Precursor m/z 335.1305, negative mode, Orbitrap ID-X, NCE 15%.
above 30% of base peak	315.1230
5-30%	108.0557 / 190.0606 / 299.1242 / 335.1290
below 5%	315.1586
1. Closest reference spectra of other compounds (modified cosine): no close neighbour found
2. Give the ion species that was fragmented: [M-H]-
3. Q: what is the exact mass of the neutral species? 336.1386
4. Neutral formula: C19H17FN4O
